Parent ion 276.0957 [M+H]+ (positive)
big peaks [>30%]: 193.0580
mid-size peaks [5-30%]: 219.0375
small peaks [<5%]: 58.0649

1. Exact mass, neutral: 275.0882
2. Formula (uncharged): C11H12F3N3O2
3. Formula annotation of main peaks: 219.0375 C8H6F3N2O2+; 193.0580 C7H8F3N2O+; 58.0649 C3H8N+
4. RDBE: 6
5. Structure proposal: C(n1cccc(NC(=O)NC2CC2)c1=O)C(F)(F)F
6. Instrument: Orbitrap ID-X
7. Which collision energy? NCE 15
